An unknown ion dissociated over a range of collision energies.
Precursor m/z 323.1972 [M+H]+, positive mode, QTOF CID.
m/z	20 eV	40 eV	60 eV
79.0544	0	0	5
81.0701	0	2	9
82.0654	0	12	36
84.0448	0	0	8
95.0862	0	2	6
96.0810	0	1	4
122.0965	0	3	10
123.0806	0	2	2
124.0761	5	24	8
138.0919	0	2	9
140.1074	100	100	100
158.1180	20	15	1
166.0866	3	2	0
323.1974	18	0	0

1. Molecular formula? C17H26N2O4
2. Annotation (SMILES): Cc1noc(C)c1C(C)CC(=O)N1CCCCC1CCC(=O)O
